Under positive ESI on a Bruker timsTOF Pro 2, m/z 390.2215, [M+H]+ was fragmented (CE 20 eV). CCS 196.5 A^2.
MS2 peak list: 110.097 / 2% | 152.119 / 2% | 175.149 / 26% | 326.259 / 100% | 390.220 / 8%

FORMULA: C21H31N3O2S
SMILES: Cc1cc(C(C)(C)C)cc(C)c1CS(=O)(=O)c1nnc(C(C)C)n1C1CC1
